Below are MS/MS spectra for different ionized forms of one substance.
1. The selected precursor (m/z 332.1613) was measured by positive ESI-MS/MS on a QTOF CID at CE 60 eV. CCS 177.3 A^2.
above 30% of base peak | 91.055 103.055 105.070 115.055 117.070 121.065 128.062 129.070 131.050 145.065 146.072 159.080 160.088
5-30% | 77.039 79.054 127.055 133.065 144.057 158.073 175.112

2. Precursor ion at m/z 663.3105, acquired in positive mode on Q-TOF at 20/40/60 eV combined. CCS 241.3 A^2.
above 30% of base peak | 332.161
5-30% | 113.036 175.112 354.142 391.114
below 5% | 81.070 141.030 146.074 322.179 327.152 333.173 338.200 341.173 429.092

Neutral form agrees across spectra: 331.1540 from 332.1613 as [M+H]+, 331.1516 from 663.3105 as [2M+H]+.
Q: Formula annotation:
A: C17H21N3O4
Q: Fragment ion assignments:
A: from the [2M+H]+ precursor, 332.161 C17H22N3O4+; 175.112 C12H15O+; 141.030 C5H5N2O3+; 113.036 C4H5N2O2+; 81.070 C6H9+
Q: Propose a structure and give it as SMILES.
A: COc1cccc(C2CC(C)CN2C(=O)Cn2nc(C)oc2=O)c1
